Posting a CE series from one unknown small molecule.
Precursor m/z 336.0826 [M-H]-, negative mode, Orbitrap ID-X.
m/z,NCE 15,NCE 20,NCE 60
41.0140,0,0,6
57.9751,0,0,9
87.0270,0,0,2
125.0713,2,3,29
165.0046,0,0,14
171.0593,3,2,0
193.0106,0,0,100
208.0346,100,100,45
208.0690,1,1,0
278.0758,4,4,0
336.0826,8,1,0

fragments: 208.0346 C9H7FN3S-
formula: C15H16FN3O3S
smiles: c1(SCC(=O)O)nnc(-c2ccc(F)cc2)n1CC1CCCO1
